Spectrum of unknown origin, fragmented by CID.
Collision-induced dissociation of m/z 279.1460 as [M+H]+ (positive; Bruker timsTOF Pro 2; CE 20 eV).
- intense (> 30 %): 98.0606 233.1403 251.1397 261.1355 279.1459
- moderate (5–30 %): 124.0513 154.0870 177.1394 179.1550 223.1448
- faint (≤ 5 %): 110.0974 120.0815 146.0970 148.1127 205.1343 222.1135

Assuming [M+H]+, what neutral mass results? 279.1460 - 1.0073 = 278.1387 Da.
Considering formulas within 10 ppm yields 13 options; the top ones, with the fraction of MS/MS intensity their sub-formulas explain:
C11H23N2O4P -2.9 ppm, 26%
C13H18N4O3 +3.0 ppm, 99%
C13H26O2S2 +4.7 ppm, 44%
C8H19ClN8O +6.1 ppm, 45%
m/z 233.1403 fits C12H17N4O+ from C13H18N4O3 but has no sub-formula in C8H19ClN8O.
Best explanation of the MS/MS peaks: C13H18N4O3 (+3.0 ppm, RDBE 7).
Here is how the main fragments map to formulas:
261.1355 C13H17N4O2+, loss of water (H2O)
233.1403 C12H17N4O+, loss of formic acid (or H2O + CO) (CH2O2)
154.0870 C8H12NO2+, loss of C5H7N3O
124.0513 C5H6N3O+, loss of C8H13NO2
120.0815 C8H10N+, loss of C5H9N3O3
98.0606 C5H8NO+, loss of C8H11N3O2
Putative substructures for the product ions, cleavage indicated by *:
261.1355 *C(=O)C12CCCC1N(C(=O)c1nnn(C)c1C)CC2
233.1403 *C12CCCC1N(C(=O)c1nnn(C)c1C)CC2
154.0870 *N1CCC2(C(=O)O)CCCC12
124.0513 *C(=O)c1nnn(C)c1C
Solution: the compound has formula C13H18N4O3 and SMILES Cc1c(C(=O)N2CCC3(C(=O)O)CCCC23)nnn1C.
Closely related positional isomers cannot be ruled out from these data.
